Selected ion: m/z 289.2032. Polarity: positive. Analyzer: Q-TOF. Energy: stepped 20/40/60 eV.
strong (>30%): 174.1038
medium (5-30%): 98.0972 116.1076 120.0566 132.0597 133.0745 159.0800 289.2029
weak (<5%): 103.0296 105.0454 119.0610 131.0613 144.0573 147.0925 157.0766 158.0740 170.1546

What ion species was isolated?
[M+H]+
Precursor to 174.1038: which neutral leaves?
C6H13NO
Which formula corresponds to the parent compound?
C16H24N4O
Annotation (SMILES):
CC1CN(C(C)(C)CNc2ncccc2C#N)CC(C)O1
